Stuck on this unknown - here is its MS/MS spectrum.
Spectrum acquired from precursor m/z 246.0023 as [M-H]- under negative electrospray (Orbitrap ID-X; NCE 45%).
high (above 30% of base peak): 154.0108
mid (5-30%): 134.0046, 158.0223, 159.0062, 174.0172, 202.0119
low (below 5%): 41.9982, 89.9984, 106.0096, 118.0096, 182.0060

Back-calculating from [M-H]-, 246.0023 + 1.0073 yields a neutral mass of 247.0096 Da.
Note: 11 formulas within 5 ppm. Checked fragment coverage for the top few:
C9H4F3NO4 +1.4 ppm, 100%
C7H6F5NOS +2.2 ppm, 26%
C12H6FNO2S -3.0 ppm, 12%
C7H9N3O3S2 +4.2 ppm, 14%
The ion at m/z 202.0119 discriminates the candidates: C9H4F3NO4 gives C8H3F3NO2-, while C7H6F5NOS offers no subformula.
The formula C9H4F3NO4 best accounts for the observed fragments, at +1.4 ppm and RDBE 7.
The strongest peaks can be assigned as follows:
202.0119 C8H3F3NO2-, loss of carbon dioxide (CO2)
174.0172 C7H3F3NO-, loss of C2O3
158.0223 C7H3F3N-, loss of C2O4
154.0108 C7H2F2NO-, loss of C2HFO3
41.9982 CNO-, loss of C8H3F3O3; cyanate
Answer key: 6-oxo-4-(trifluoromethyl)-6H,7H-furo[2,3-b]pyridine-2-carboxylic acid (C9H4F3NO4); SMILES O=C(O)c1cc2c(C(F)(F)F)cc(=O)[nH]c2o1
A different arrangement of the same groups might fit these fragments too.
